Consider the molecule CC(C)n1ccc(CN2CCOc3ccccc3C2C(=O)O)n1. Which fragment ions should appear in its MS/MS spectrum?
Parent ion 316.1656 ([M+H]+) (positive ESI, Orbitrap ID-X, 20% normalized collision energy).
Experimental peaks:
> mz=67.054 int=6 C5H7+
> mz=81.044 int=4 C4H5N2+
> mz=91.054 int=9 C7H7+
> mz=105.033 int=4 C7H5O+
> mz=123.091 int=100 C7H11N2+
> mz=133.101 int=23
> mz=151.111 int=9
> mz=270.160 int=10 C16H20N3O+
> mz=272.176 int=4 C16H22N3O+
> mz=316.163 int=17 C17H22N3O3+
